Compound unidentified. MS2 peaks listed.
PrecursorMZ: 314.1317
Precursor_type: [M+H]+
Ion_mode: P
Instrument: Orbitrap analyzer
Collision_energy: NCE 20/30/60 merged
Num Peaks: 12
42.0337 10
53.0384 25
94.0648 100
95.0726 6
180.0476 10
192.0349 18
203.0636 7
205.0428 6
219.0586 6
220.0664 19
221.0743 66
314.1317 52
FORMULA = C17H19N3OS
SMILES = c1(C)ccc(C)n1-n1c(C)nc2sc3c(c2c1=O)CCCC3
